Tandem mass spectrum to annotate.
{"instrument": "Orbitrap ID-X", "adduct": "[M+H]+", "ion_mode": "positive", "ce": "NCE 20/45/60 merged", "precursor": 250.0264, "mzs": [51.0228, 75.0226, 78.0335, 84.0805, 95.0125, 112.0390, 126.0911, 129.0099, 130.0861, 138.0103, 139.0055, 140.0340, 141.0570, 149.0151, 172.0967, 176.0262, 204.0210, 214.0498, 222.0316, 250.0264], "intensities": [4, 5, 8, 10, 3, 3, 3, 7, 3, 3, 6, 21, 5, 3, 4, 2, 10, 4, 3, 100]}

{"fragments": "214.0498 C12H8NO3+; 204.0210 C11H7ClNO+; 141.0570 C10H7N+; 140.0340 C6H6NO3+; 78.0335 C5H4N+; 75.0226 C6H3+", "formula": "C12H8ClNO3", "rdbe": "9", "smiles": "O=C(O)c1ccc(=O)n(-c2cccc(Cl)c2)c1"}
